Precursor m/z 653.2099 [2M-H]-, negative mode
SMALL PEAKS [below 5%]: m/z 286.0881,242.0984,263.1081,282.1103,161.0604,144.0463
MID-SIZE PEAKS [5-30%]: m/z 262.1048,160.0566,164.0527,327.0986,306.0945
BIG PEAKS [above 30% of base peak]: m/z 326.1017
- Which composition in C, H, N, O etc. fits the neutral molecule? C16H16F3NO3
- For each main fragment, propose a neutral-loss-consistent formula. 306.0945 C16H14F2NO3-; 262.1048 C15H14F2NO-; 242.0984 C15H13FNO-; 164.0527 C6H8F2NO2-; 160.0566 C10H7FN-
- Structure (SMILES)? O=C(O)C1CN(C(=O)C2CCc3cc(F)ccc32)CC1C(F)F
- What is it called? rac-(3R,4R)-4-(difluoromethyl)-1-(5-fluoro-2,3-dihydro-1H-indene-1-carbonyl)pyrrolidine-3-carboxylic acid
- Instrument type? Bruker timsTOF Pro 2
- Which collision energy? 40 eV
- Collision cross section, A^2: 240.3
